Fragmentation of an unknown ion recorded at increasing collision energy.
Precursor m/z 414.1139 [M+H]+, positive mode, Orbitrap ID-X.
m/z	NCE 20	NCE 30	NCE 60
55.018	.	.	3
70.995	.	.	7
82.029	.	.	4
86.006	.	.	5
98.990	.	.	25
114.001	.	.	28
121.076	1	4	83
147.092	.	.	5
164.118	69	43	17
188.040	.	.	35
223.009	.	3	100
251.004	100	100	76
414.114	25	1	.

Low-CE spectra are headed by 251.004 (C11H8ClN2OS+); high-CE spectra are headed by 223.009 (C10H8ClN2S+).
FORMULA	C20H20ClN5OS
SMILES	O=C(Cc1csc(Nc2cccc(Cl)c2)n1)N1CCN(c2ccccn2)CC1
